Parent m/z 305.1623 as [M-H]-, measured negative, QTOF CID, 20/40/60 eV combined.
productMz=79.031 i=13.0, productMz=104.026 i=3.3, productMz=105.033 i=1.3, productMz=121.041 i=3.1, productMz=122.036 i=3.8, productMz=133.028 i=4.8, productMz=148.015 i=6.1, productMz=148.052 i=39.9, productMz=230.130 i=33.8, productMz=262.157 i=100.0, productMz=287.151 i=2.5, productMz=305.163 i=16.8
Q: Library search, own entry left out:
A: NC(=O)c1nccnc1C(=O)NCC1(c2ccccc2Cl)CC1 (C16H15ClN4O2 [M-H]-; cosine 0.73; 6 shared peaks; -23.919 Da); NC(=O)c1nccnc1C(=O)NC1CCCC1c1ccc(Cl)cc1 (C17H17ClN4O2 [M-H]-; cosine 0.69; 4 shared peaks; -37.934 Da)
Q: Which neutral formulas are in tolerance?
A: C15H22N4O3 (+1.3 ppm), C15H30O2S2 (+2.8 ppm), C15H25ClF2N2 (+7.0 ppm); 15 CHNOPSFCl formulas within 10 ppm
Q: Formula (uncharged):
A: C15H22N4O3
Q: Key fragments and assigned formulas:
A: 262.157 C14H20N3O2-, 230.130 C13H16N3O-, 148.052 C7H6N3O-
Q: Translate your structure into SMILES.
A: CCC1(CC)C(NC(=O)c2nccnc2C(N)=O)CC1OC
